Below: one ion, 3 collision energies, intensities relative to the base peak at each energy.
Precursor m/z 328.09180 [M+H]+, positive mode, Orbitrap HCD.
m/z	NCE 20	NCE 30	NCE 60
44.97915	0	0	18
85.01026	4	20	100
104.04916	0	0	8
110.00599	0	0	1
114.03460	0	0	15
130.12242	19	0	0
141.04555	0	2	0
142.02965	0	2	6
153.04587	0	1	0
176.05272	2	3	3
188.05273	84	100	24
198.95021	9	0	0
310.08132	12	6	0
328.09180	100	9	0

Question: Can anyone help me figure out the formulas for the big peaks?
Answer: 310.08132 C17H13FN3S+, 188.05273 C11H10NS+
Question: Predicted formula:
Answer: C17H14FN3OS
Question: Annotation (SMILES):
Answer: c1cc(C(=O)NCCc2csc(-c3ccccc3)n2)ncc1F
